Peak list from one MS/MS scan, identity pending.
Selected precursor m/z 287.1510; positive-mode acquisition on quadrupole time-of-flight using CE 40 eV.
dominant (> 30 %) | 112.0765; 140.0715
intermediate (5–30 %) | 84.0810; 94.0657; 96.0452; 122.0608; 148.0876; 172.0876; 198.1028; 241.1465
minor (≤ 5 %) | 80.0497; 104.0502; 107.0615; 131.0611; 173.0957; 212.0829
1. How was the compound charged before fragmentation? [M+H]+
2. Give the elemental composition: C15H18N4O2
3. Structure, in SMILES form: Cc1n[nH]c2cc(NC(=O)CC3CCN(C)C3=O)ccc12
